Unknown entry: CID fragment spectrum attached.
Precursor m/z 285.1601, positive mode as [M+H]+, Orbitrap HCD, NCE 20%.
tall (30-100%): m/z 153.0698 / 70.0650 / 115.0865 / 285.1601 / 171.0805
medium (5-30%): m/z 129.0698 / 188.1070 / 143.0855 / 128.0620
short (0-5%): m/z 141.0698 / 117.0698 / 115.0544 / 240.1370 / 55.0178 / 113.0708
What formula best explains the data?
C17H20N2O2
Annotation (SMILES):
c1ccc2c(c1)CC(OCC#C)C2NC(=O)C1CCCN1
